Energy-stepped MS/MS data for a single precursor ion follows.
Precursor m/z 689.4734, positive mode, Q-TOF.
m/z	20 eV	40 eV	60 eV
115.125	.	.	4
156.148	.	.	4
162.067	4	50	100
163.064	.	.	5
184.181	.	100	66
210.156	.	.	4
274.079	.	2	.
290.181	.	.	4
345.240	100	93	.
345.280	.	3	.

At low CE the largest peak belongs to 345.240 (C18H29N6O+); by high CE, 162.067 (C8H8N3O+) is largest.
- Name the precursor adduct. [2M+H]+
- Product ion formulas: 345.240 C18H29N6O+; 184.181 C10H22N3+; 162.067 C8H8N3O+
- Which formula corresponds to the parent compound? C18H28N6O
- Give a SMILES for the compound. CCN1CCN(C2CCN(C(=O)Nc3cnc(C4CC4)nc3)C2)CC1
